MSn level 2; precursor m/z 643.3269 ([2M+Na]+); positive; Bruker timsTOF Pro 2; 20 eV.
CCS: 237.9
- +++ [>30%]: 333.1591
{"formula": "C16H23FN2O3"}
